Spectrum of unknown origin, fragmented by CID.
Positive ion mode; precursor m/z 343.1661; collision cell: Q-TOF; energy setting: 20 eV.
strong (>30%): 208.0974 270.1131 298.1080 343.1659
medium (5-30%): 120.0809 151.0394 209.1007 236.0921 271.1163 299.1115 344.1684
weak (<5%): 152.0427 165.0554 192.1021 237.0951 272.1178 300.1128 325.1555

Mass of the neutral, [M+H]+ basis: 343.1661 - 1.0073 = 342.1588 Da
Mass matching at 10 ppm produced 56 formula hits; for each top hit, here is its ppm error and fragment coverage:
C10H24FN6O4P +2.2 ppm, 73%
C19H22N2O4 +2.5 ppm, 80%
C17H24F2N2OS +3.2 ppm, 79%
C9H20F2N8O4 +3.7 ppm, 71%
Checked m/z 192.1021 again - fits C11H14NO2+ under C19H22N2O4, nothing fits under C17H24F2N2OS.
Record: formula C19H22N2O4; mass accuracy +2.5 ppm; RDBE 10; chosen by fragment support.
Going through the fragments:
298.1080 C17H16NO4+, loss of dimethylamine or ethylamine (C2H7N)
270.1131 C16H16NO3+, loss of C3H7NO
236.0921 C12H14NO4+, loss of C7H9N
208.0974 C11H14NO3+, loss of C8H9NO
151.0394 C8H7O3+, loss of C11H16N2O
Annotated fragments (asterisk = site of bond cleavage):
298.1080 *C(=O)c1cccc(OC)c1OCC(=O)Nc1ccc(C)cc1
270.1131 *c1cccc(OC)c1OCC(=O)Nc1ccc(C)cc1
236.0921 *C(=O)COc1c(OC)cccc1C(=O)N(C)C
208.0974 *COc1c(OC)cccc1C(=O)N(C)C
Structure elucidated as COc1cccc(C(=O)N(C)C)c1OCC(=O)Nc1ccc(C)cc1; its formula is C19H22N2O4.
